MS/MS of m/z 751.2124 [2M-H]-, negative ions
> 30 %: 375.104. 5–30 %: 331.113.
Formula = C18H20N2O5S
Instrument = Bruker timsTOF Pro 2
Collision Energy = 40 eV
Ccs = 248.7
